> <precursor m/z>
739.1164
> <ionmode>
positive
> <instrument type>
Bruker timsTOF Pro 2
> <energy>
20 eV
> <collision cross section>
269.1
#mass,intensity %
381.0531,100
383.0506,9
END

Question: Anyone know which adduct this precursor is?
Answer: [2M+Na]+
Question: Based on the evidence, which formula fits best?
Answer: C17H12ClFN4O2
Question: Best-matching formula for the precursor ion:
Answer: C34H24Cl2F2N8NaO4+
